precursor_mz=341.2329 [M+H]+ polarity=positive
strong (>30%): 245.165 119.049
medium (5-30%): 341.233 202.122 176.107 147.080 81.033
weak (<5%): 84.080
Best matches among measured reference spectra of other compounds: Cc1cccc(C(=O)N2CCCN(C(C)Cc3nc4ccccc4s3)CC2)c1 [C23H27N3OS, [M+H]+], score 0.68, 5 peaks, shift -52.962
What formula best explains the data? C20H28N4O
Structure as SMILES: Cc1cc(C)n(CCN2CCCN(C(=O)c3ccccc3C)CC2)n1
Which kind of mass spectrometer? Orbitrap ID-X
Collision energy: NCE 30%
